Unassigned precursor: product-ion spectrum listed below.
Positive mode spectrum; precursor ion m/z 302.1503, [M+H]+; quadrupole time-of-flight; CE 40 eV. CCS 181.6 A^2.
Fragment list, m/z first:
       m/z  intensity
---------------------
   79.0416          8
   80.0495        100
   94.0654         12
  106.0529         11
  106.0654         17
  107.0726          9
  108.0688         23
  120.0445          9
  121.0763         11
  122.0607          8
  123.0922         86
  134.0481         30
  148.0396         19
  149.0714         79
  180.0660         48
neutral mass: 301.1426
precursor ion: C16H20N3O3+
fragments: 180.0660 C9H10NO3+, 149.0714 C8H9N2O+, 148.0396 C8H6NO2+, 134.0481 C7H6N2O+, 123.0922 C7H11N2+, 108.0688 C6H8N2+, 106.0654 C7H8N+, 80.0495 C5H6N+
formula: C16H19N3O3
rdbe: 9
groups: ester, amide, methoxy, pyridine
smiles: CC(NC(=O)c1[nH]c(C)c(C(=O)OC)c1C)c1ccncc1
